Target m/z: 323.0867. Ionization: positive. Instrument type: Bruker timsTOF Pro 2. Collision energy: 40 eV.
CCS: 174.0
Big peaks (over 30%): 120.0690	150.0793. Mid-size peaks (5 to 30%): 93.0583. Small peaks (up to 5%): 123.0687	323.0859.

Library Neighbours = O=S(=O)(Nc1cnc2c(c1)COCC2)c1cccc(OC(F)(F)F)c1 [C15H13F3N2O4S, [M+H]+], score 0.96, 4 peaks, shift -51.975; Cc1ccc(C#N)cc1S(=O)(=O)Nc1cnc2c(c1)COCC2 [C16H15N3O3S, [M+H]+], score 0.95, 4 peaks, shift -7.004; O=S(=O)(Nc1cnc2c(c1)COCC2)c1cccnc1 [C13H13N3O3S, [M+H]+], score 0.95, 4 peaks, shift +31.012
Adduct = [M+H]+
Formula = C15H15FN2O3S
Fragments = 150.0793 C8H10N2O+
Rdbe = 9
Smiles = Cc1ccc(F)cc1S(=O)(=O)Nc1cnc2c(c1)COCC2
